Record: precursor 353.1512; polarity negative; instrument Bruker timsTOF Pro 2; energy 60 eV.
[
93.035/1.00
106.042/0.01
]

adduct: [M-H]-
candidate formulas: C20H22N2O4 (+1.5 ppm), C17H26ClF3O2 (+3.2 ppm), C18H19FN6O (-5.5 ppm); 66 CHNOPSFCl formulas within 10 ppm
formula: C20H22N2O4
rdbe: 11
smiles: O=C(COc1ccccc1)Nc1ccc(CC(=O)N2CCOCC2)cc1
